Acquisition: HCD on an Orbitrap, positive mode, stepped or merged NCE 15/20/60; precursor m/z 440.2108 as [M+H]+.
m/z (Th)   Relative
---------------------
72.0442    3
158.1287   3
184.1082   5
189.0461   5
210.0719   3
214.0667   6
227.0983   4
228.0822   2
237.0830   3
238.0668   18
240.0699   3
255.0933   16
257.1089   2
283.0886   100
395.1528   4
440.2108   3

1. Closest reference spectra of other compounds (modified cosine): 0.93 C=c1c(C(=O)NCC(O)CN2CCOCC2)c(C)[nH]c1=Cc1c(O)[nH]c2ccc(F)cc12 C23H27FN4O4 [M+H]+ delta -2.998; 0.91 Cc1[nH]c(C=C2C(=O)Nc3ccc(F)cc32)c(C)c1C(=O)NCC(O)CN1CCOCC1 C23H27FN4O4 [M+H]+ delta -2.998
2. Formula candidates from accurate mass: C12H31F2N7O6S (+2.4 ppm), C23H26FN5O3 (+3.5 ppm), C23H34FNO2S2 (+4.6 ppm), C21H36Cl2FNO3 (-4.8 ppm); 63 CHNOPSFCl formulas within 5 ppm
3. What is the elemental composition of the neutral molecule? C23H26FN5O3
